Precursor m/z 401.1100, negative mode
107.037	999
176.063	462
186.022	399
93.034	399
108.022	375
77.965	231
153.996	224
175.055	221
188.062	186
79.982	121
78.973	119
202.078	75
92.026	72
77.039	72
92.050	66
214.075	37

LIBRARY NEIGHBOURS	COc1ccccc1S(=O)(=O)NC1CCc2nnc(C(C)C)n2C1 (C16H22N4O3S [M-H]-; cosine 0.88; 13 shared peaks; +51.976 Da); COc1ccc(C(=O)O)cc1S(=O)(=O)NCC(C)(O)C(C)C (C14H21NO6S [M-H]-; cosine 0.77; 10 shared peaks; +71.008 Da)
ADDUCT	[M-H]-
NEUTRAL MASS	402.1162
CANDIDATE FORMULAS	C14H22F4N4OS2 (+0.4 ppm), C19H19FN4O3S (+2.7 ppm), C11H23N4O10P (+5.2 ppm), C18H18F4N2O4 (-7.4 ppm), C16H20ClF5N2O2 (+9.8 ppm); 181 CHNOPSFCl formulas within 10 ppm
FORMULA	C19H19FN4O3S
SMILES	COc1ccccc1S(=O)(=O)NC1CCc2nnc(-c3ccc(F)cc3)n2C1
INSTRUMENT	Bruker timsTOF Pro 2
COLLISION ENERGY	60 eV
CCS	190.3
